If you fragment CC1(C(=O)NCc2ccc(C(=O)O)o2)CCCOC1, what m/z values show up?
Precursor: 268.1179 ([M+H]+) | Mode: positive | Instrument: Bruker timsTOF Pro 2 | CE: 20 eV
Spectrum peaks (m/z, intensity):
peak_list = [(99.0805,100),(125.0236,60),(268.1190,20),(250.1079,10),(127.0756,7),(109.0289,4)]
